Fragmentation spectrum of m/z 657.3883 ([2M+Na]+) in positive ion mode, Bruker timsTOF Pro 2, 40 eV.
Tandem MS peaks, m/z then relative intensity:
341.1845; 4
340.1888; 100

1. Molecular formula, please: C19H27NO3
2. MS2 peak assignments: 340.1888 C19H27NNaO3+
3. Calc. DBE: 7
